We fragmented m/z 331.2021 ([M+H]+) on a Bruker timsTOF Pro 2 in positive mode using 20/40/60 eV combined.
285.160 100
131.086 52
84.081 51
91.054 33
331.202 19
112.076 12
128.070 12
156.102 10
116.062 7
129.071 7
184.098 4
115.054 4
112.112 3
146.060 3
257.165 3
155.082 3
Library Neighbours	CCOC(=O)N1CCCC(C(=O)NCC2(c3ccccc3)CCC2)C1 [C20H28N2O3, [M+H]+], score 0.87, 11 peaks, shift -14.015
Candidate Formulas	C19H26N2O3 (+1.5 ppm), C16H30ClF3O (+3.3 ppm), C19H26F4 (-6.8 ppm), C17H25F3N2O (+8.9 ppm), C15H22N8O (+9.6 ppm); 25 CHNOPSFCl formulas within 10 ppm
Formula	C19H26N2O3
Precursor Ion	C19H27N2O3+
Neutral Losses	C2H6O (ethanol) to 285.160
Smiles	CCOC(=O)N1CCCC(C(=O)NC2CCC2c2ccccc2)C1
Name	ethyl 3-[(2-phenylcyclobutyl)carbamoyl]piperidine-1-carboxylate
